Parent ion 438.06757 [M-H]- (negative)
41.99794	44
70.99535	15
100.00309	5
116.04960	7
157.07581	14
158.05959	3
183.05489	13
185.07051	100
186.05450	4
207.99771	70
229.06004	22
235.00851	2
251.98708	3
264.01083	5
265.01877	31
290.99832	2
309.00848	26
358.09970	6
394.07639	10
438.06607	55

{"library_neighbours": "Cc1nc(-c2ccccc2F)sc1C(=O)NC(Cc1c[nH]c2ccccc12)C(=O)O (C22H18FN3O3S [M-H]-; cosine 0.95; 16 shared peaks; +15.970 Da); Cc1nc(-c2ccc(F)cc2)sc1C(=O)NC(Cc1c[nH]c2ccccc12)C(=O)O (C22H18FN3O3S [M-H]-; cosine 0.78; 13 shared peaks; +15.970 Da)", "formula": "C22H18ClN3O3S", "precursor_ion": "C22H17ClN3O3S-", "diagnostic_ions": "41.99794 = cyanate", "smiles": "Cc1nc(-c2ccccc2Cl)sc1C(=O)NC(Cc1c[nH]c2ccccc12)C(=O)O", "instrument": "Orbitrap ID-X", "collision_energy": "20% (normalized)"}
